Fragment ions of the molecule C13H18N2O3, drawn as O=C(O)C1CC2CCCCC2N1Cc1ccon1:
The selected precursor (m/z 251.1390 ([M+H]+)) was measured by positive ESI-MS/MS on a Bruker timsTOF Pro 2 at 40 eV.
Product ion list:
Less abundant (5-30%): 79.055 [C6H7+],88.040 [C3H6NO2+],91.055 [C7H7+],94.066 [C6H8N+],95.087 [C7H11+],107.086 [C8H11+],154.124 [C9H16NO+]. Abundant (30-100%): 81.071 [C6H9+],82.030 [C4H4NO+],109.041 [C5H5N2O+],109.102 [C8H13+],123.105 [C8H13N+],125.072 [C6H9N2O+],136.113 [C9H14N+],182.119 [C10H16NO2+],205.135 [C12H17N2O+].
